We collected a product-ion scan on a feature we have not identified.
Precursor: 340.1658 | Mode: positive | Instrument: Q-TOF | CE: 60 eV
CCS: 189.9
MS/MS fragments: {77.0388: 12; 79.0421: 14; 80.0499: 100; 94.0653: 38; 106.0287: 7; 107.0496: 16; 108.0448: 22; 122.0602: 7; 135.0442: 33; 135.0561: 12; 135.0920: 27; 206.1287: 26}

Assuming [M+H]+, subtracting the adduct gives 340.1658 - 1.0073 = 339.1585 Da for the neutral.
formula_candidates=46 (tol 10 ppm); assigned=C19H21N3O3; error=+0.7 ppm; rdbe=11
Taking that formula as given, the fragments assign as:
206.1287 C11H16N3O+, loss of C8H6O2
135.0920 C8H11N2+, loss of C11H11NO3
135.0442 C8H7O2+, loss of C11H15N3O
94.0653 C6H8N+, loss of C13H14N2O3
80.0499 C5H6N+, loss of C14H16N2O3
Structural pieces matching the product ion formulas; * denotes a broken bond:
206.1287 *NC1CCN(C(=O)c2ccncc2)CC1
135.0442 *C(=O)c1ccc(C)cc1O
80.0499 *c1ccncc1
Assigned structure c1(C)ccc(C(=O)NC2CCN(C(=O)c3ccncc3)CC2)c(O)c1; molecular formula C19H21N3O3.
